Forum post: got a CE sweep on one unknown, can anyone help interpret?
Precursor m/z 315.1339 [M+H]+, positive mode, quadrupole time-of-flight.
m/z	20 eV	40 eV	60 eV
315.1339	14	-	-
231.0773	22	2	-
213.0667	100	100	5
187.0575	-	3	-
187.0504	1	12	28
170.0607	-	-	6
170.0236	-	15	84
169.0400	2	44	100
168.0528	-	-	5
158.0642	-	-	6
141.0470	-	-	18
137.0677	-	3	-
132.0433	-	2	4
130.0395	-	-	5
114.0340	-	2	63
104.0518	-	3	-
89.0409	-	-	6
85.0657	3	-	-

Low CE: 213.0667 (C12H9N2O2+) most intense. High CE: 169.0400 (C10H5N2O+) most intense.
Formula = C17H18N2O4
Smiles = O=c1c2oc3ccccc3c2ncn1CCOCC1CCCO1
